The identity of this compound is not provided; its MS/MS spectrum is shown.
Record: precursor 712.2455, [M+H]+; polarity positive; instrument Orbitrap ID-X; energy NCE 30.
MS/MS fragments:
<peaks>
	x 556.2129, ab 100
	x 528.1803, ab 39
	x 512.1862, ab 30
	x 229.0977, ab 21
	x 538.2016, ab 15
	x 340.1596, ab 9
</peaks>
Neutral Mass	711.2379
Precursor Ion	C39H40Cl2N5O4+
Formula	C39H39Cl2N5O4
Class	Organoheterocyclic compounds > Indoles and derivatives > Indolecarboxylic acids and derivatives
Smiles	Cc1cc(OCCCc2c3n(c4c(-c5c(C)nn(C)c5C)c(Cl)ccc24)C(C)CN(c2cn(C)c4ccc(C(=O)O)cc24)C3=O)cc(C)c1Cl
